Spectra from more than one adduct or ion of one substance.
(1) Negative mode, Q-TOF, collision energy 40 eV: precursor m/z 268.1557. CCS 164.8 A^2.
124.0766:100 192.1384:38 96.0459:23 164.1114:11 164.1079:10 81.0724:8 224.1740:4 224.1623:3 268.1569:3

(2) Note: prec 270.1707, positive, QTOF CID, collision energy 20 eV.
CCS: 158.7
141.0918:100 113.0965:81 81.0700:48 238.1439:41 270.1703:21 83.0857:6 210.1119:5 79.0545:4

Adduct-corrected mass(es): 269.1630 from 268.1557 as [M-H]-, 269.1634 from 270.1707 as [M+H]+.
- Candidate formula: C14H23NO4
- Which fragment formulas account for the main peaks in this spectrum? from the [M+H]+ precursor, 238.1439 C13H20NO3+; 141.0918 C8H13O2+; 113.0965 C7H13O+; 83.0857 C6H11+; 81.0700 C6H9+
- Give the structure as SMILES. C1CC(CCOC)(C(=O)N2CCC(C)(C(=O)O)C2)C1
